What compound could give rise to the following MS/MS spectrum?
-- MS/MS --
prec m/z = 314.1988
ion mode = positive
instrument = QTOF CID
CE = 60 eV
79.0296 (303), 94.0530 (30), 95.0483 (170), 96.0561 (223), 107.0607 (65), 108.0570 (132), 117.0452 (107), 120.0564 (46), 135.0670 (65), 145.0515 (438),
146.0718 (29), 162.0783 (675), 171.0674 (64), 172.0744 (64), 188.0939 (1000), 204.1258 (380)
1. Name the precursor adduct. [M+H]+
2. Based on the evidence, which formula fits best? C17H23N5O
3. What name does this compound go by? 3,3-dimethyl-N-[3-(propan-2-yl)-1-(pyrimidin-2-yl)-1H-pyrazol-5-yl]cyclobutane-1-carboxamide
4. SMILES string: CC(C)c1cc(NC(=O)C2CC(C)(C)C2)n(-c2ncccn2)n1
